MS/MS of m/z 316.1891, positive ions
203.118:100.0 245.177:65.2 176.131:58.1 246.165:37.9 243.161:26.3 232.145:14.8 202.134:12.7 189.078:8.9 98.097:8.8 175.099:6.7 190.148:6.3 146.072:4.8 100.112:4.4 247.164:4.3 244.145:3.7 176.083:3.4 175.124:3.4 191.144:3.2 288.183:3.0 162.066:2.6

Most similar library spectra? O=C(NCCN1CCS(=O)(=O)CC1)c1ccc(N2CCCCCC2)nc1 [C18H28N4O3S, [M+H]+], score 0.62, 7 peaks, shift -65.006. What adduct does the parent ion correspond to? [M+H]+. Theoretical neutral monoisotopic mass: 315.1808. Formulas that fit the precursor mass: C14H25F4NO2 (-1.0 ppm), C17H24F3NO (+2.6 ppm), C15H21N7O (+3.4 ppm), C17H27F2NS (-4.5 ppm), C15H29N3S2 (+4.9 ppm); 21 CHNOPSFCl formulas within 10 ppm. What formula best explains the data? C15H21N7O. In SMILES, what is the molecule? CC1CCN(c2ccc(C(=O)NCCn3ncnn3)cn2)CC1. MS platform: Bruker timsTOF Pro 2. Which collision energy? 40 eV. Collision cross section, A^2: 182.1.
